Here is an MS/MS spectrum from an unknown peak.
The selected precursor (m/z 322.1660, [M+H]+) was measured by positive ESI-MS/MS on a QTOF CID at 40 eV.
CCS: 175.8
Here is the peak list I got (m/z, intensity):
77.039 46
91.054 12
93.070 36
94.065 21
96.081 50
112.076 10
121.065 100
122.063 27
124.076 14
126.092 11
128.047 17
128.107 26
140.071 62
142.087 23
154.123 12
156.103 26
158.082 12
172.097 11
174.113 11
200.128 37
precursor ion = C17H24NO5+
formula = C17H23NO5
groups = carboxylic acid, amide, methoxy, benzene ring, piperidine
smiles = COCC1(C(=O)O)CCN(C(=O)C(C)Oc2ccccc2)CC1
